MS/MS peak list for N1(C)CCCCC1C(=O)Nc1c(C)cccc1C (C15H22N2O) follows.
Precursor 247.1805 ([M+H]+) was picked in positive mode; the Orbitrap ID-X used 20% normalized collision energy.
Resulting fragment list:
low (≤ 5 %): 100.0753. mid (5–30 %): 230.1538, 247.1803. high (> 30 %): 98.0961.
